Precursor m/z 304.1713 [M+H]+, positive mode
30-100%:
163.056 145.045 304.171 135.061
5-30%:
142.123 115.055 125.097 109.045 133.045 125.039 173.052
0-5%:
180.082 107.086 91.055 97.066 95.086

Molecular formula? C18H22FNO2. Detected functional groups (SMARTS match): amide; benzene ring; aryl fluoride. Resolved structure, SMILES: CC1(C)C(NC(=O)C2CC2c2ccc(F)cc2)C2CCOC21. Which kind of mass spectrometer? Bruker timsTOF Pro 2. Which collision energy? stepped 20/40/60 eV. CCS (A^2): 174.6.
